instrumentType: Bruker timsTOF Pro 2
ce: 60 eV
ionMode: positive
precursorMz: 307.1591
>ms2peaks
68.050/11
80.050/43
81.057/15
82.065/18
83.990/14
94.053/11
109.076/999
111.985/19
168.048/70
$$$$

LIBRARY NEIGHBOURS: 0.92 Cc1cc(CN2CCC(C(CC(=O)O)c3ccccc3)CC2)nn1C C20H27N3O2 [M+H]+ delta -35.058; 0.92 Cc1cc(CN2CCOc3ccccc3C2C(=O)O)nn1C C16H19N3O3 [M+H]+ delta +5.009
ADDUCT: [M+H]+
NEUTRAL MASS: 306.1514
FORMULA: C15H22N4OS
FRAGMENTS: 168.048 C8H10NOS+, 109.076 C6H9N2+, 80.050 C5H6N+
NAME: 2-tert-butyl-N-[(1,5-dimethyl-1H-pyrazol-4-yl)methyl]-N-methyl-1,3-thiazole-4-carboxamide
SMILES: s1cc(C(=O)N(C)Cc2cnn(C)c2C)nc1C(C)(C)C
